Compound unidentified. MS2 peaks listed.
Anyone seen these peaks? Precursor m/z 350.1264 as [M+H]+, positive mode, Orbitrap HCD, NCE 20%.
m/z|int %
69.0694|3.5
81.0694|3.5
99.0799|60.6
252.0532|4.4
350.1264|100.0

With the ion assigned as [M+H]+, the free molecule has mass 350.1264 - 1.0073 = 349.1191.
Of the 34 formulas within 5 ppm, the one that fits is C17H20ClN3O3 (-0.6 ppm, RDBE 9).
Proposed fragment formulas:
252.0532 C11H11ClN3O2+, loss of C6H10O
99.0799 C6H11O+, loss of C11H10ClN3O2
81.0694 C6H9+, loss of C11H12ClN3O3
69.0694 C5H9+, loss of C12H12ClN3O3
Everything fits O=C(COc1ccc(Cl)cc1)Nc1cnn(CC2CCOCC2)c1, a C17H20ClN3O3 molecule.
